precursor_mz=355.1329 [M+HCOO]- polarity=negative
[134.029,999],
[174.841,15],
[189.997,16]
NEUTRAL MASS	310.1351
FORMULA	C15H22N2O3S
GROUPS	sulfone; urea; benzene ring
SMILES	CCc1ccc(C(C)NC(=O)N2CCS(=O)(=O)CC2)cc1
NAME	N-[1-(4-ethylphenyl)ethyl]-1,1-dioxo-1lambda6-thiomorpholine-4-carboxamide
INSTRUMENT	Bruker timsTOF Pro 2
COLLISION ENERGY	40 eV
CCS	256.1
